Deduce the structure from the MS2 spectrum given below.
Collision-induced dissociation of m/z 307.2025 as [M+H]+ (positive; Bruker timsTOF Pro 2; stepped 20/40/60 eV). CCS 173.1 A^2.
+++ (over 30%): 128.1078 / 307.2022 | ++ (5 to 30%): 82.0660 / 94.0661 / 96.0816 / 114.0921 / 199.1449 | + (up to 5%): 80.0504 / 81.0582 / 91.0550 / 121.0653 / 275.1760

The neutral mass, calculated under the [M+H]+ assumption, is 307.2025 - 1.0073 = 306.1952 Da.
My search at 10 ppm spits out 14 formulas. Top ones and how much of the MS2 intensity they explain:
C10H26N8OS +0.6 ppm, 95%
C17H26N2O3 +2.9 ppm, 100%
C11H27N6O2P +6.2 ppm, 95%
C10H23FN8O2 +7.9 ppm, 95%
Best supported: C17H26N2O3, mass error +2.9 ppm, RDBE 6.
Going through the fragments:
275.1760 C16H23N2O2+, loss of methanol (CH4O)
199.1449 C10H19N2O2+, loss of C7H8O
128.1078 C7H14NO+, loss of C10H13NO2
114.0921 C6H12NO+, loss of C11H15NO2
96.0816 C6H10N+, loss of C11H17NO3
94.0661 C6H8N+, loss of C11H19NO3
91.0550 C7H7+, loss of C10H20N2O3
82.0660 C5H8N+, loss of C12H19NO3
81.0582 C5H7N+, loss of C12H20NO3
Cleavage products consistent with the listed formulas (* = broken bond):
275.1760 *C1CC(CN(C)C(=O)COc2cccc(C)c2)N(C)C1
199.1449 *CC(=O)N(C)CC1CC(OC)CN1C
128.1078 *CC1CC(OC)CN1C
114.0921 *C1CC(OC)CN1C
Our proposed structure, COC1CC(CN(C)C(=O)COc2cccc(C)c2)N(C)C1, matches the formula C17H26N2O3.
